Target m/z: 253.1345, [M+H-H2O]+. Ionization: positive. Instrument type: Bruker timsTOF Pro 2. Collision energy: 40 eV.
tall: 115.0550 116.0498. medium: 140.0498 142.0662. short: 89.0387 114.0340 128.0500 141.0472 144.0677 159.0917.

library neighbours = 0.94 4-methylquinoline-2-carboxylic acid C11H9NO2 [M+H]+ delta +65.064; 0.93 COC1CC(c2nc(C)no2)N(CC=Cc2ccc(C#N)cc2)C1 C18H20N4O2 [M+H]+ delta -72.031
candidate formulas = C10H24Cl2N4 (-0.1 ppm), C16H18N2O2 (+3.6 ppm), C13H22N2O2S (-8.9 ppm); 20 CHNOPSFCl formulas within 10 ppm
formula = C16H18N2O2
fragments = 159.0917 C10H11N2+; 144.0677 C9H8N2+; 142.0662 C10H8N+; 140.0498 C10H6N+; 116.0498 C8H6N+; 115.0550 C9H7+
smiles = N#Cc1cccc(C2(NC(=O)CC3(O)CCC3)CC2)c1
name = N-[1-(3-cyanophenyl)cyclopropyl]-2-(1-hydroxycyclobutyl)acetamide
